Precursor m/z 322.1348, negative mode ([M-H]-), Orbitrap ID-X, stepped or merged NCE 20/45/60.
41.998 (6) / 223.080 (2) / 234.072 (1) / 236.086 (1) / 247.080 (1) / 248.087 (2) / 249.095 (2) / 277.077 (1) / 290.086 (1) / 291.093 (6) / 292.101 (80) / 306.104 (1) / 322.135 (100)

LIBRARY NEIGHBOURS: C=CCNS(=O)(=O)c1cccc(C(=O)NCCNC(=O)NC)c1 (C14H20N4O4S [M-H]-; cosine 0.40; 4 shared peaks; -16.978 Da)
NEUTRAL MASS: 323.1434
FORMULA: C19H18FN3O
NEUTRAL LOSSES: CH5N (methylamine) to 291.093
DIAGNOSTIC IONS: 41.998 = cyanate
NAME: Rucaparib
SMILES: c1cc(-c2[nH]c3cc(F)cc4c3c2CCNC4=O)ccc1CNC
